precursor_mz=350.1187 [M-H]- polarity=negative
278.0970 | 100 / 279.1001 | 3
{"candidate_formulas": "C16H19ClFN5O (-0.7 ppm), C16H21N3O4S (+2.0 ppm), C14H26NO5PS (-2.7 ppm), C10H23F2N3O6S (-4.5 ppm), C21H21NO2S (-9.5 ppm); 75 CHNOPSFCl formulas within 10 ppm", "formula": "C16H21N3O4S", "fragments": "278.0970 C13H16N3O2S-", "name": "3-[N-(2-methylphenyl)-1-ethyl-2-methyl-1H-imidazole-4-sulfonamido]propanoic acid", "smiles": "CCn1cc(S(=O)(=O)N(CCC(=O)O)c2ccccc2C)nc1C", "instrument": "Bruker timsTOF Pro 2", "collision_energy": "20 eV", "ccs": "178.2"}
